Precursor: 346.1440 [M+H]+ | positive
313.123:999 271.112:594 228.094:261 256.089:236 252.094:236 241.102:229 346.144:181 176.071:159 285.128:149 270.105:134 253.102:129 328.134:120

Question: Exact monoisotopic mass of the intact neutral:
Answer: 345.1365
Question: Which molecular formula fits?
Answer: C22H19NO3
Question: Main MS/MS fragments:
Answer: 313.123 C22H17O2+, 271.112 C20H15O+, 252.094 C20H12+, 241.102 C19H13+, 228.094 C18H12+
Question: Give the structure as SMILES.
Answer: COc1ccc(C=CC(=O)NO)c(-c2ccc(-c3ccccc3)cc2)c1
Question: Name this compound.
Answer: HDAC8-IN-1
Question: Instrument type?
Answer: Orbitrap ID-X
Question: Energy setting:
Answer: merged NCE 20/30/60
